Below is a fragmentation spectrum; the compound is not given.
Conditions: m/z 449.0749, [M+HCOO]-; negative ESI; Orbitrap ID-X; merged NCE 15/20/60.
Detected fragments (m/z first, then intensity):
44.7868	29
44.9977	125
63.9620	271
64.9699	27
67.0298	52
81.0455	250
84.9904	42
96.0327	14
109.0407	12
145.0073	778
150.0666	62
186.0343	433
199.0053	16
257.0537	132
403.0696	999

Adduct [M+HCOO]- -> M = 449.0749 - 44.9982 = 404.0767 Da
Mass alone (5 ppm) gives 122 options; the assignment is C15H15F3N4O4S, error +0.2 ppm, RDBE 9.
Fragment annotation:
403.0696 C15H14F3N4O4S-, loss of formic acid from the adduct (CH2O2)
186.0343 C6H8N3O2S-, loss of C10H8F3NO4
145.0073 C4H5N2O2S-, loss of C12H11F3N2O4
81.0455 C4H5N2-, loss of C12H11F3N2O6S
63.9620 O2S-, loss of C16H16F3N4O4
Fragment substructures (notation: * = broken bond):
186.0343 *CC(*)NS(=O)(=O)c1cn(C)cn1
145.0073 *S(=O)(=O)c1cn(C)cn1
81.0455 *c1cn(C)cn1
Assigned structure Cn1cnc(S(=O)(=O)NC2CCN(c3cccc(OC(F)(F)F)c3)C2=O)c1; molecular formula C15H15F3N4O4S.
